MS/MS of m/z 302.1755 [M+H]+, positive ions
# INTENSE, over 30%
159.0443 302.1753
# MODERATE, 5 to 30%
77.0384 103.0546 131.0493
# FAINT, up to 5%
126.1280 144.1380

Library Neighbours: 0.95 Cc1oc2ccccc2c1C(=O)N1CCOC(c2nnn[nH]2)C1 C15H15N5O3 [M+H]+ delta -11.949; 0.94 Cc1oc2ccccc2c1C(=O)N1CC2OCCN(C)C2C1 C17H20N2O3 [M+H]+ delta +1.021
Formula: C18H23NO3
Diagnostic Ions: 77.0384 = phenyl
Smiles: CCCC1(CO)CCN(C(=O)c2c(C)oc3ccccc23)C1
Instrument: Bruker timsTOF Pro 2
Collision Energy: 20/40/60 eV combined
Ccs: 172.2
